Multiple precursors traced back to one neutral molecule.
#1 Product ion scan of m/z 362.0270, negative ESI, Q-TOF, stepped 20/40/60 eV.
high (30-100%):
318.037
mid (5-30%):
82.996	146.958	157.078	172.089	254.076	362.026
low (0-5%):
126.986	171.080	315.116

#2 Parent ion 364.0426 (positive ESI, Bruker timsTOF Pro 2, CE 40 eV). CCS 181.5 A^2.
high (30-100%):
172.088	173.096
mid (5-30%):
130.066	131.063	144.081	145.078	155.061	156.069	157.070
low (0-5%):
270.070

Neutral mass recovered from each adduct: 363.0343 from 362.0270 as [M-H]-, 363.0353 from 364.0426 as [M+H]+.
{"formula": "C15H13N3O4S2", "fragments": "from the [M-H]- precursor, 318.037 C14H12N3O2S2-; 172.089 C10H10N3-; 157.078 C10H9N2-; 146.958 C4H3O2S2-; 82.996 C4H3S-", "smiles": "c1c(NS(=O)(=O)c2ccc(C(=O)O)s2)nn(-c2ccccc2)c1C"}
